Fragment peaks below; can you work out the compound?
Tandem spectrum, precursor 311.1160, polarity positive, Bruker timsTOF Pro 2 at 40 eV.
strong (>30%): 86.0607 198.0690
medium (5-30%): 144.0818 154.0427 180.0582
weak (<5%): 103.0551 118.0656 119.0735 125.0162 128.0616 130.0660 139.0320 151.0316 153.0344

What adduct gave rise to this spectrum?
[M+H]+
Neutral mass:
310.1084
Assign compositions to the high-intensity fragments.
198.0690 C10H13ClNO+; 180.0582 C10H11ClN+; 154.0427 C8H9ClN+; 144.0818 C10H10N+; 86.0607 C4H8NO+
Which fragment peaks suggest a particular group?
125.0162 = chlorobenzyl
Molecular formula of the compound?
C15H19ClN2O3
Annotated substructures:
amide, secondary amine, benzene ring, morpholine, aryl chloride
What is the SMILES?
O=C(C1COCCN1)N1CCOC(c2ccccc2Cl)C1
Assigned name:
2-(2-chlorophenyl)-4-(morpholine-3-carbonyl)morpholine
